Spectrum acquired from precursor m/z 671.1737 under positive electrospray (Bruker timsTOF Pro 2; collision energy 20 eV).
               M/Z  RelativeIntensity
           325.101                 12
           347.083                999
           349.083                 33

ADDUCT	[2M+Na]+
NEUTRAL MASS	324.0932
FORMULA	C18H16N2O2S
